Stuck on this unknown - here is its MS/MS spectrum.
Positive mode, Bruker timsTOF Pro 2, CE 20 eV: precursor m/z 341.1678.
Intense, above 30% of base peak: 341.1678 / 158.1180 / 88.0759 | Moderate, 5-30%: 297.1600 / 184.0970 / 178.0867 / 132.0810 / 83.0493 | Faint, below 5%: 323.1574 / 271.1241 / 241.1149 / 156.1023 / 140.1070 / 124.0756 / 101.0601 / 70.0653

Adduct [M+H]+ -> M = 341.1678 - 1.0073 = 340.1605 Da
Taking C17H22F2N2O3 from the 47 candidates at 10 ppm (+2.0 ppm error, RDBE 7).
Candidate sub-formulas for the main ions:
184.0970 C9H14NO3+, loss of C8H9F2N
178.0867 C10H12NO2+, loss of C7H11F2NO
158.1180 C8H16NO2+, loss of C9H7F2NO
88.0759 C4H10NO+, loss of C13H13F2NO2
83.0493 C5H7O+, loss of C12H16F2N2O2
Fragmentation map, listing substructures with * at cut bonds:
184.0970 *C(=O)N1CC(C)OC2(CCOC2)C1
158.1180 *N1CC(C)OC2(CCOC2)C1
83.0493 *CC1(*)CCOC1
These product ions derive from CC1CN(C(=O)NCCc2ccc(F)c(F)c2)CC2(CCOC2)O1, molecular formula C17H22F2N2O3.
Stereo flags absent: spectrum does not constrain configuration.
